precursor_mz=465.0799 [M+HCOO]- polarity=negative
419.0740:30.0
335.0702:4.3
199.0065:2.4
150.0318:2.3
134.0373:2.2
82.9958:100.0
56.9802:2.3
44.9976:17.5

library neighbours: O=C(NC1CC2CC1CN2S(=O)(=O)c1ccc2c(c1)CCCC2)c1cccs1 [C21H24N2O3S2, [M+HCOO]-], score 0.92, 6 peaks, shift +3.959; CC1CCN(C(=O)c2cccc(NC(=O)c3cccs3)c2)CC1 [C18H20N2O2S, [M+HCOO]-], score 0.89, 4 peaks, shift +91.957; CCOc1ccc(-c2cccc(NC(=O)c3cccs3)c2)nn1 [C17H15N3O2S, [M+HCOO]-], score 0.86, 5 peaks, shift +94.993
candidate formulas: C15H17FN2O11 (+0.1 ppm), C19H20N2O5S2 (+0.8 ppm), C14H24Cl2F5O2P (+1.4 ppm), C18H15F2N4O4P (+4.3 ppm); 139 CHNOPSFCl formulas within 5 ppm
formula: C19H20N2O5S2
fragments: 419.0740 C19H19N2O5S2-, 335.0702 C15H15N2O5S-, 82.9958 C4H3S-
rdbe: 11
groups: amide, sulfonamide, benzene ring, piperidine, pyrrolidine, thiophene
smiles: O=C(NC1CC2CC1CN2S(=O)(=O)c1ccc2c(c1)OCCO2)c1cccs1
instrument: Orbitrap ID-X, MSn scans merged into one pseudo-MS2
collision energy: NCE 15/20/40/60 merged
